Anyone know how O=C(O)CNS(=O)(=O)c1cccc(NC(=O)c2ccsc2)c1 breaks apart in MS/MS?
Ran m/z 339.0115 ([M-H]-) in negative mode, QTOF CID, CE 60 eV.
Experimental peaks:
**LARGE** 126.003 [C5H4NOS-], 82.996 [C4H3S-]
**MEDIUM** 202.033 [C11H8NOS-], 133.041, 197.003 [C7H5N2O3S-], 184.040
**SMALL** 134.025, 218.029, 201.026 [C11H7NOS-], 200.017 [C11H6NOS-], 186.055, 153.997 [C6H4NO2S-]
